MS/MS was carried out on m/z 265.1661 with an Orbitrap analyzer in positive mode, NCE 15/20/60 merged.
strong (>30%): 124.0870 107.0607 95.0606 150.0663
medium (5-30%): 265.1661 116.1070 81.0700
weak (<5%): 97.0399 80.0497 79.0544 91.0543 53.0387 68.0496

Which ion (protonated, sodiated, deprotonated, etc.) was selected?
[M+H]+
Candidate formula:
C13H20N4O2
Putative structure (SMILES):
c1nccnc1CCNC(=O)NC1CCC(O)CC1
